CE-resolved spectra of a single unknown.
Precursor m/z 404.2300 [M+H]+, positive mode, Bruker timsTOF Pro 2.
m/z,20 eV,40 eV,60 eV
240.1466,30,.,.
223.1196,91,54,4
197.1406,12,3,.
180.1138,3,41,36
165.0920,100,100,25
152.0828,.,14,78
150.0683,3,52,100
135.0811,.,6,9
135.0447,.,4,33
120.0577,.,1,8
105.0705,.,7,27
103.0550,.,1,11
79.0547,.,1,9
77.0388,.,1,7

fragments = 240.1466 C10H18N5O2+; 223.1196 C10H15N4O2+; 197.1406 C9H17N4O+; 180.1138 C9H14N3O+; 165.0920 C10H13O2+; 152.0828 C7H10N3O+; 135.0447 C8H7O2+; 105.0705 C8H9+
formula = C20H29N5O4
smiles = C1CCc2nn(CCCNC(=O)NC(C)c3cc(OC)ccc3OC)c(=O)n2C1
